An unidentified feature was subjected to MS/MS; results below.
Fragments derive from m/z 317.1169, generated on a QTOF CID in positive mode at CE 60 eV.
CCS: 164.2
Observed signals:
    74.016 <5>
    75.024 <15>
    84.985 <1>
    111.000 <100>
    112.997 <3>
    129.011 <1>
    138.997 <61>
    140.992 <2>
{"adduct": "[M+H]+", "neutral_mass": "316.1091", "precursor_ion": "C16H18ClN4O+", "fragments": "111.000 C6H4Cl+; 75.024 C6H3+; 74.016 C6H2+", "formula": "C16H17ClN4O", "rdbe": "10", "groups": "amide, aniline nitrogen, benzene ring, aryl chloride", "smiles": "O=C(c1ccccc1Cl)N1CCCN(c2cnccn2)CC1"}
